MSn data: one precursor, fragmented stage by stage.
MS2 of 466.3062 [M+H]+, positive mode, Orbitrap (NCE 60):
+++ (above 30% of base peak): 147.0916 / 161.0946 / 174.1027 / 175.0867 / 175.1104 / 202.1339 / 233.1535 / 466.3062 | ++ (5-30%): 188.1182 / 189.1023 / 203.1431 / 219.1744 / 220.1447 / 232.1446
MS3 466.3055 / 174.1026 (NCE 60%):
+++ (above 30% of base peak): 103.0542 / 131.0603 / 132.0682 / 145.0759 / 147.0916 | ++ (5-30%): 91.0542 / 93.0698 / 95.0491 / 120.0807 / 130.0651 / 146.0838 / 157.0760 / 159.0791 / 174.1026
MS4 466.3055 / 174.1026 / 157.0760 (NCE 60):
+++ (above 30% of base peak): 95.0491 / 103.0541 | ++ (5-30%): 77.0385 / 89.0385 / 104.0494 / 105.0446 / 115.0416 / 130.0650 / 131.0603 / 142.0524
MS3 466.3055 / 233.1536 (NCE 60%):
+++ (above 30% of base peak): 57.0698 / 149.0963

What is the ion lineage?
C28H40N3O3+, minus C18H28O3 gives C10H12N3+, minus H3N gives C10H9N2+
C28H40N3O3+, minus C13H19N3O gives C15H21O2+
Q: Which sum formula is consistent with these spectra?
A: C28H39N3O3
Q: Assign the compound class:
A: Organic oxygen compounds > Organooxygen compounds > Carbonyl compounds
Q: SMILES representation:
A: Cc1cc2nc(NCCCO)n(CC(=O)c3cc(C(C)(C)C)c(O)c(C(C)(C)C)c3)c2cc1C
